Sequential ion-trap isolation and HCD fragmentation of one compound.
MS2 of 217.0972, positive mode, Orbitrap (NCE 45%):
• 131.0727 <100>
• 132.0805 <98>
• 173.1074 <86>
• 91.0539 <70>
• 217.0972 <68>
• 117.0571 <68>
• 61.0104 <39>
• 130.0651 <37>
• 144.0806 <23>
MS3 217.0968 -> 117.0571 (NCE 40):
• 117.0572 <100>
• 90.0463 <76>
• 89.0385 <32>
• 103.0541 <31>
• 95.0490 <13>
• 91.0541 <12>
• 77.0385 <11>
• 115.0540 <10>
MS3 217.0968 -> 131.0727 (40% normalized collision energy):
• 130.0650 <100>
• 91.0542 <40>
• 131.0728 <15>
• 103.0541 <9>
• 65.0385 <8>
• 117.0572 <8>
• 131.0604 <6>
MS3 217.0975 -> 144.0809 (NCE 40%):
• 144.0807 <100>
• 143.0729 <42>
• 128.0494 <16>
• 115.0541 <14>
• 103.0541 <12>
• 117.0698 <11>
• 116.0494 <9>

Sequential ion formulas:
C12H13N2O2+ -(C2H3NO2)-> C10H10N+
What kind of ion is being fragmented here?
[M+H]+
What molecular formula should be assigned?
C12H12N2O2
Compound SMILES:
Cn1nc(C2CC2C(=O)O)c2ccccc21
